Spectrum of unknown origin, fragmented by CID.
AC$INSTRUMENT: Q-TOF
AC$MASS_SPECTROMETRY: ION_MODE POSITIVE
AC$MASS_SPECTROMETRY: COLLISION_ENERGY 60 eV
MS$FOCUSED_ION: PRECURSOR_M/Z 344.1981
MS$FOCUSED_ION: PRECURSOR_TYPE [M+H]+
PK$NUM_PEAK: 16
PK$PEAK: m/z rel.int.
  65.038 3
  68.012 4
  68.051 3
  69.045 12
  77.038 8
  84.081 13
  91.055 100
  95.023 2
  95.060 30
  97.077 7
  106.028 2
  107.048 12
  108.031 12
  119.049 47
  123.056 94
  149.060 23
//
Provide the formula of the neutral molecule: C19H25N3O3. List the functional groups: amide, benzene ring, pyrazole. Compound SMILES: CCc1c(C(=O)NCCc2ccc3c(c2)OCO3)cnn1C(C)(C)C.
